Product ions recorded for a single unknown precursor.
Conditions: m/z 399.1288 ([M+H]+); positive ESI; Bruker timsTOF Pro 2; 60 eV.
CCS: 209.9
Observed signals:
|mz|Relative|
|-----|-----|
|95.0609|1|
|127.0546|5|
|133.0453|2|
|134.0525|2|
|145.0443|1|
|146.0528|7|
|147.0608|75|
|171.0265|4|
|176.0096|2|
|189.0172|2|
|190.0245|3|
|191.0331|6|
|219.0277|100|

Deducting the [M+H]+ adduct from the precursor gives 399.1288 - 1.0073 = 398.1215 Da.
Of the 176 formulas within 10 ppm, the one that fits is C20H19FN4O2S (+0.6 ppm, RDBE 13).
Here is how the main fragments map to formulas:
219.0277 C12H8FOS+, loss of C8H12N4O
191.0331 C11H8FS+, loss of C9H12N4O2
171.0265 C11H7S+, loss of C9H13FN4O2
For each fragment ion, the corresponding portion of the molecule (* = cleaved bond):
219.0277 *C(=O)c1cc(-c2ccc(F)cc2)c(C)s1
191.0331 *c1cc(-c2ccc(F)cc2)c(C)s1
171.0265 *c1ccc(-c2cc(*)sc2C)cc1
ID: Cc1sc(C(=O)N2CCN(c3cnn(C)c3)C(=O)C2)cc1-c1ccc(F)cc1  FORMULA: C20H19FN4O2S
